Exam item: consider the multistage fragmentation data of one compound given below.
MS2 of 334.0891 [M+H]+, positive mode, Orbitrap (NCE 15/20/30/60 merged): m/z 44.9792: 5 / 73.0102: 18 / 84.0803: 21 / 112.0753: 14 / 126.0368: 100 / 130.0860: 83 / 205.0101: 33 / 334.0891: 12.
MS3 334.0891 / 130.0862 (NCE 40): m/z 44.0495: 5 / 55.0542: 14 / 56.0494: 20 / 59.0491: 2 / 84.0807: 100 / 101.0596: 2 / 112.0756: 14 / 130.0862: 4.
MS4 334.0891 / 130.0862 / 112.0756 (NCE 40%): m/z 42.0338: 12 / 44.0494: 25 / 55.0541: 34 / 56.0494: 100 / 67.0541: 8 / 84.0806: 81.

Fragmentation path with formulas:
C12H20N3O4S2+, minus C6H8N2O2S2 gives C6H12NO2+, minus H2O gives C6H10NO+
formula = C12H19N3O4S2
smiles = Cc1csc(C(C)NS(=O)(=O)N2CCCC(C(=O)O)C2)n1
